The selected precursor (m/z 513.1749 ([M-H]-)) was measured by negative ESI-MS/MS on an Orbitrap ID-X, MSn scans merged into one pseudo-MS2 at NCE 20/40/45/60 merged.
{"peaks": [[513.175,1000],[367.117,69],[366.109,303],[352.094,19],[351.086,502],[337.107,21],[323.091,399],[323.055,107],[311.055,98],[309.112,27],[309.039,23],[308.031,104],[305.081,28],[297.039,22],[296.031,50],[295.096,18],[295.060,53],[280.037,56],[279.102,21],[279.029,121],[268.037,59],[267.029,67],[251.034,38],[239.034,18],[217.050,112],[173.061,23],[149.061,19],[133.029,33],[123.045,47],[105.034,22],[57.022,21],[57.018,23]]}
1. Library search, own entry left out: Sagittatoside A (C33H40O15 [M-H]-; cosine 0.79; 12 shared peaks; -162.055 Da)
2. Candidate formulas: C17H32Cl2N8O6 (0.0 ppm), C13H33ClF2N10O3S2 (-2.6 ppm), C27H30O10 (-3.3 ppm); 224 CHNOPSFCl formulas within 5 ppm
3. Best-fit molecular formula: C27H30O10
4. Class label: Flavonoid glycosides
5. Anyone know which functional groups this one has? phenol, alcohol, methoxy, glycoside, benzene ring, prenyl
6. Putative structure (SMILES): COc1ccc(-c2oc3c(CC=C(C)C)c(O)cc(O)c3c(=O)c2OC2OC(C)C(O)C(O)C2O)cc1
7. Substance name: Baohuoside I
8. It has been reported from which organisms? Epimedium sagittatum, Epimedium pubescens, among others
